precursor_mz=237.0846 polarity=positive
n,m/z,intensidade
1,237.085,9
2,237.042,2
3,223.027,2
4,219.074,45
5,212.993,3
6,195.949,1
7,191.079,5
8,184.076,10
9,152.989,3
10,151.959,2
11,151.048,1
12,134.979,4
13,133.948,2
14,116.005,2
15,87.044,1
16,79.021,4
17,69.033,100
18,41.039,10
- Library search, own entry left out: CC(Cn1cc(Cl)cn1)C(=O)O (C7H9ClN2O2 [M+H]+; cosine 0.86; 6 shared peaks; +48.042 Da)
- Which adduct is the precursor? [M+H]+
- Formulas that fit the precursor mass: C9H11F3N2O2 (+0.3 ppm), C7H8N8O2 (+1.3 ppm), C10H15F2O2P (-1.9 ppm), C12H13FN2S (-4.3 ppm), C6H12F4N2O3 (-4.6 ppm); 8 CHNOPSFCl formulas within 5 ppm
- Elemental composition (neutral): C9H11F3N2O2
- Ion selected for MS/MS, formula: C9H12F3N2O2+
- Structure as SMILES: C(=O)(O)C(C)Cn1nc(C(F)(F)F)cc1C
- Instrument: Orbitrap ID-X
- CE: NCE 20%
